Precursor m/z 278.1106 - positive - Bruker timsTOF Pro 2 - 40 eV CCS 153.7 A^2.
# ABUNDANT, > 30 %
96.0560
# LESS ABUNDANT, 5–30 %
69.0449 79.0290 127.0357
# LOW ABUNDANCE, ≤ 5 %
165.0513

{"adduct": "[M+H]+", "formula": "C14H13F2N3O", "fragments": "165.0513 C10H7F2+; 127.0357 C7H5F2+; 96.0560 C4H6N3+; 79.0290 C4H3N2+", "smiles": "O=C(CCCc1ccc(F)c(F)c1)Nc1cnccn1"}
